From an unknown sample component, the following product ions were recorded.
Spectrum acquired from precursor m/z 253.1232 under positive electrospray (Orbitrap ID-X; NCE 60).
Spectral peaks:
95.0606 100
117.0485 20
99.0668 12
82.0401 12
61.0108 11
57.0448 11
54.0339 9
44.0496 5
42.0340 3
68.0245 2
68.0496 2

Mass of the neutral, [M+H]+ basis: 253.1232 - 1.0073 = 252.1159 Da
Accurate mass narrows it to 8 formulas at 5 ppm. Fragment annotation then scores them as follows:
C10H16N6S +0.8 ppm, 100%
C8H18FN4O2P +3.1 ppm, 83%
C7H17FN6OS -3.7 ppm, 100%
Equal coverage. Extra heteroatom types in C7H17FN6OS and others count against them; C10H16N6S stands (+0.8 ppm, RDBE 6).
Sub-formulas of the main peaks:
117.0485 C4H9N2S+, loss of C6H8N4
99.0668 C3H7N4+, loss of C7H10N2S
95.0606 C5H7N2+, loss of C5H10N4S
82.0401 C3H4N3+, loss of C7H13N3S
61.0108 C2H5S+, loss of C8H12N6
Conclusion: cimetidine, C10H16N6S, CN=C(NC#N)NCCSCc1nc[nH]c1C.
Q: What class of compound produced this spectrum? Imidazoles
